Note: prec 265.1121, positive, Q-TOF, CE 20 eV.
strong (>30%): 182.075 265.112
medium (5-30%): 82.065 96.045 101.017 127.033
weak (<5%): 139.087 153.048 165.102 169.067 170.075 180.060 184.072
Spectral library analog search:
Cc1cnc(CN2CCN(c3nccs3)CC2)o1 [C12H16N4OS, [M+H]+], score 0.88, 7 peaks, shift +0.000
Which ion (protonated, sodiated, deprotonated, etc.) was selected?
[M+H]+
Exact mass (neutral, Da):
264.1045
Formulas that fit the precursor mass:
C12H22ClO2P (+0.9 ppm), C12H16N4OS (+1.3 ppm), C7H16F4N4S (+6.2 ppm), C14H17ClN2O (+7.1 ppm); 20 CHNOPSFCl formulas within 10 ppm
What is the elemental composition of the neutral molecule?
C12H16N4OS
Detected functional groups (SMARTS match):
tertiary amine, piperazine, thiazole
What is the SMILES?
Cc1cc(CN2CCN(c3nccs3)CC2)on1
Identity:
1-[(3-methyl-1,2-oxazol-5-yl)methyl]-4-(1,3-thiazol-2-yl)piperazine
